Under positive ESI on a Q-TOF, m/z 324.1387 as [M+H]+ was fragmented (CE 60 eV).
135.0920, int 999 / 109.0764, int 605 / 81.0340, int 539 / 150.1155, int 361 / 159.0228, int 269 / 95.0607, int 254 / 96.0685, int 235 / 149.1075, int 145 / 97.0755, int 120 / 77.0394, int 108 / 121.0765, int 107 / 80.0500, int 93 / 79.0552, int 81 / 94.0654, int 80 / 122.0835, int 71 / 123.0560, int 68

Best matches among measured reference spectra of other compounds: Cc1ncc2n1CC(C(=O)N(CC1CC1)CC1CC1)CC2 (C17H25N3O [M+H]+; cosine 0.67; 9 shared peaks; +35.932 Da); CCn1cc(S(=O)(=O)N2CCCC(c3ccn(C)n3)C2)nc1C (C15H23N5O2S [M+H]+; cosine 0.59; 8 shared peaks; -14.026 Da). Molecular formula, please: C15H21N3O3S. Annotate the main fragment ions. 135.0920 C8H11N2+; 109.0764 C6H9N2+; 81.0340 C5H5O+. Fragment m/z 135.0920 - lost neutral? C7H11NO3S. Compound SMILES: C=CCCn1nc(C)c(S(=O)(=O)N(C)Cc2ccco2)c1C.
